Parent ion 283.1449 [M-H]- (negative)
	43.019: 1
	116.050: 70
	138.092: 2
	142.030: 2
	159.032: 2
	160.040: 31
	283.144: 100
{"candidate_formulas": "C17H20N2O2 (-1.1 ppm), C9H22ClFN6O (-2.1 ppm), C12H23F3N2S (-4.3 ppm), C10H17FN8O (+4.4 ppm), C11H26Cl2N4 (-4.5 ppm); 12 CHNOPSFCl formulas within 5 ppm", "formula": "C17H20N2O2", "fragments": "160.040 C9H6NO2-; 116.050 C8H6N-", "name": "tropisetron", "smiles": "CN1C2CCC1CC(OC(=O)c1c[nH]c3ccccc13)C2", "instrument": "Orbitrap ID-X", "collision_energy": "stepped or merged NCE 20/45/60"}
